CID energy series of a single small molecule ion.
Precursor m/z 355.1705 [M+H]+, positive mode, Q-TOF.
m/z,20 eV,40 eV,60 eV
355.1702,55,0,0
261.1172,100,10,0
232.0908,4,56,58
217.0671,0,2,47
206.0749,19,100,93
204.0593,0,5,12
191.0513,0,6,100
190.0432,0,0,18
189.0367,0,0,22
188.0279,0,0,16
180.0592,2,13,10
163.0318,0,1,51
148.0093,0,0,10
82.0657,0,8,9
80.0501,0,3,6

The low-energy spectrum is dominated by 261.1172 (C13H17N4S+), the high-energy spectrum by 191.0513 (C9H9N3S+).
Main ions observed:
261.1172 C13H17N4S+, 232.0908 C12H14N3S+, 217.0671 C11H11N3S+, 206.0749 C10H12N3S+, 204.0593 C10H10N3S+, 191.0513 C9H9N3S+, 190.0432 C9H8N3S+, 189.0367 C9H7N3S+
MolecularFormula:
C18H22N6S
Give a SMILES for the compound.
CCc1cc2c(N3CCN(CCc4cnccn4)CC3)ncnc2s1
Name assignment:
2-[2-(4-{6-ethylthieno[2,3-d]pyrimidin-4-yl}piperazin-1-yl)ethyl]pyrazine
